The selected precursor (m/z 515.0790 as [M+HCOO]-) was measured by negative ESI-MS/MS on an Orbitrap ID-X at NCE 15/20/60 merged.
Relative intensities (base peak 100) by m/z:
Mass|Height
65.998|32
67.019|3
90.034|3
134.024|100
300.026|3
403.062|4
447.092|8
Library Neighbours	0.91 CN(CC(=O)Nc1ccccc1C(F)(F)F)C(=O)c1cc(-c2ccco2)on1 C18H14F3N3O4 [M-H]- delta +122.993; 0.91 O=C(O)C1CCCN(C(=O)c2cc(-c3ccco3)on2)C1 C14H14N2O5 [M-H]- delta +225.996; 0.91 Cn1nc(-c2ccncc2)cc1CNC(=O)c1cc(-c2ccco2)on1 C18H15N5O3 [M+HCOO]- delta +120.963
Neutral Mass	470.0814
Formula	C20H12F6N4O3
Fragments	403.062 C19H8F5N4O-, 134.024 C7H4NO2-, 65.998 C3NO-
Smiles	O=C(Nc1cnn(Cc2ccc(C(F)(F)F)cc2C(F)(F)F)c1)c1cc(-c2ccco2)on1
Name	Ceapin-A7
